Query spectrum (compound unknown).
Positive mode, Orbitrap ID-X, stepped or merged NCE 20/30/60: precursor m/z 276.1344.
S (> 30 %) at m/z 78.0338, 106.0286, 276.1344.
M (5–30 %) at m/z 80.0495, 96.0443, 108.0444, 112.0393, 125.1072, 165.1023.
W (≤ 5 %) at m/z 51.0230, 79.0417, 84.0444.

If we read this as [M+H]+, the neutral should be 276.1344 - 1.0073 = 275.1271 Da.
5 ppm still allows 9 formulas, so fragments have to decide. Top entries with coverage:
C14H17N3O3 +0.5 ppm, 100%
C11H18FN3O4 -3.7 ppm, 51%
C8H18N7O2P +4.2 ppm, 100%
Result: C14H17N3O3 (+0.5 ppm, RDBE 8). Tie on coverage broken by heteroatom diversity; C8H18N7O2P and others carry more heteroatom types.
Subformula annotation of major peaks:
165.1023 C9H13N2O+, loss of C5H5NO2
125.1072 C7H13N2+, loss of C7H5NO3
112.0393 C5H6NO2+, loss of C9H12N2O
108.0444 C6H6NO+, loss of C8H12N2O2
106.0286 C6H4NO+, loss of C8H14N2O2
80.0495 C5H6N+, loss of C9H12N2O3
78.0338 C5H4N+, loss of C9H14N2O3
Substructures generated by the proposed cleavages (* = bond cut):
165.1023 *N(CCC)C(=O)c1cccnc1
112.0393 *C1CC(=O)N(C)C1=O
108.0444 *C(=O)c1cccnc1
106.0286 *C(=O)c1cccnc1
Identification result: N-(1-methyl-2,5-dioxopyrrolidin-3-yl)-N-propylpyridine-3-carboxamide (C14H17N3O3) with SMILES c1(C(=O)N(CCC)C2CC(=O)N(C)C2=O)cccnc1.
